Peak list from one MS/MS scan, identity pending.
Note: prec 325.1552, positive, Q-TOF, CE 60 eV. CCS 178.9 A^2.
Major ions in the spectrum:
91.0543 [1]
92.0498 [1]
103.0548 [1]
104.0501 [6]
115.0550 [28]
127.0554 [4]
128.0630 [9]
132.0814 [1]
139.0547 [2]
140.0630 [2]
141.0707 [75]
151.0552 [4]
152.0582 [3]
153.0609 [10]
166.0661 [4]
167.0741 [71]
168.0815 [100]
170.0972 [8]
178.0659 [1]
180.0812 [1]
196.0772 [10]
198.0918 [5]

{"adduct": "[M+H]+", "formula": "C19H20N2O3", "smiles": "c1cc(C(=O)N2CCCC(C(=O)O)C2)c(C)nc1-c1ccccc1"}
